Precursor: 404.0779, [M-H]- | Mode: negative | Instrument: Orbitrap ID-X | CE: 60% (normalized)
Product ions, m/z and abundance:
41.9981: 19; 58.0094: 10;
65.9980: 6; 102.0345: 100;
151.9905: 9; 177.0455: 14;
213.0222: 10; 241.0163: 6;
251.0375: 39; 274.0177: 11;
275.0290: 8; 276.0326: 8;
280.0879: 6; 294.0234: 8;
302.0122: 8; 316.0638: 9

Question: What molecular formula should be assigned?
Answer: C20H15ClF3N3O
Question: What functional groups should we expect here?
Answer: nitrile; urea; benzene ring; trifluoromethyl; aryl chloride
Question: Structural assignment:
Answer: N#Cc1ccc(C2(C3CC3)c3cc(Cl)ccc3NC(=O)N2CC(F)(F)F)cc1
